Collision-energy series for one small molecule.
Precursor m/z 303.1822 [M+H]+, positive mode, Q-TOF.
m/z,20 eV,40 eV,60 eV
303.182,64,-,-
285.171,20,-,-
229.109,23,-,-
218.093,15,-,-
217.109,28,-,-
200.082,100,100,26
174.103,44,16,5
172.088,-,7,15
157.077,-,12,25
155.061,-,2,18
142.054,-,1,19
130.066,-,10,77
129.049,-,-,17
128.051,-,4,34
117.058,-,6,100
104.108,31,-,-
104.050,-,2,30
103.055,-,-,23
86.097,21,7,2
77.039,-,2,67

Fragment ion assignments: 285.171 C16H21N4O+, 229.109 C12H13N4O+, 217.109 C11H13N4O+, 200.082 C11H10N3O+, 174.103 C10H12N3+, 172.088 C10H10N3+, 157.077 C10H9N2+, 155.061 C10H7N2+. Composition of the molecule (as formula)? C16H22N4O2. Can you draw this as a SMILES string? Cc1cn(-c2ccccc2)nc1NC(=O)NCC(O)C(C)C.
